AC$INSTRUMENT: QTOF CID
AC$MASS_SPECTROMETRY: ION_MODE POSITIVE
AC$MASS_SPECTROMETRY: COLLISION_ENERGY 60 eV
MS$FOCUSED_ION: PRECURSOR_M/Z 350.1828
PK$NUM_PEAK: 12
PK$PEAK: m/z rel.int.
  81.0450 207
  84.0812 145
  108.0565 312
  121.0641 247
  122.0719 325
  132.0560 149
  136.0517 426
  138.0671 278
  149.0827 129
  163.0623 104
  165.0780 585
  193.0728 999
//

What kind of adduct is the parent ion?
[M+H]+
Do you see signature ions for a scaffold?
84.0812 = tetrahydropyridinium (piperidine type)
Determine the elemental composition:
C16H23N5O4
How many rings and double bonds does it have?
8
Identify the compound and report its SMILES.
n1(CC(=O)N2CCCC(OCC)C2)c(=O)c2c(ncn2C)n(C)c1=O
